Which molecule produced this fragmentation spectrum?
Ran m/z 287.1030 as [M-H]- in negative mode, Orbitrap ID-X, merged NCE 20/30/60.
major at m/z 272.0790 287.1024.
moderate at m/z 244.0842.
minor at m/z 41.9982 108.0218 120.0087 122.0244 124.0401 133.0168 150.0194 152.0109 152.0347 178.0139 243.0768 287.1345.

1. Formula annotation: C15H16N2O4
2. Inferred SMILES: CC=C1CC2C(=O)Nc3cc(O)c(OC)cc3C(=O)N2C1
3. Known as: Oxotomaymycin
4. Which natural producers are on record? Streptomyces achromogenes
